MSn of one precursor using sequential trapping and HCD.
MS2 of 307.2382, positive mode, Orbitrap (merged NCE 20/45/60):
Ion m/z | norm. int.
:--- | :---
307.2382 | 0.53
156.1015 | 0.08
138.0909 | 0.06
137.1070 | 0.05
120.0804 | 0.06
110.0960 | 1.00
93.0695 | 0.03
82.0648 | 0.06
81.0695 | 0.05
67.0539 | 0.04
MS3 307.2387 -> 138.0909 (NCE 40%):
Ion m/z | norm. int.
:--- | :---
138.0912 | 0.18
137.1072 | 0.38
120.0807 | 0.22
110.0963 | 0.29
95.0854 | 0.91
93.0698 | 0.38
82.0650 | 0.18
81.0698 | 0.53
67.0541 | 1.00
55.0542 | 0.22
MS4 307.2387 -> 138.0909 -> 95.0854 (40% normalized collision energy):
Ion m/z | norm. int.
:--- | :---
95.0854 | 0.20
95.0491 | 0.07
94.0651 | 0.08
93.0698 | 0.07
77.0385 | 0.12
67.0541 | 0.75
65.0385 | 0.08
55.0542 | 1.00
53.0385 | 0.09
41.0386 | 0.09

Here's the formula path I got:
C18H31N2O2+ -(C10H19NO)-> C8H12NO+ -(CHNO)-> C7H11+
Q: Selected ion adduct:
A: [M+H]+
Q: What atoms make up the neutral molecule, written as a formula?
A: C18H30N2O2
Q: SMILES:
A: O=C(NC1CCC2(CCOCC2)CC1)C12CCCC1NCC2
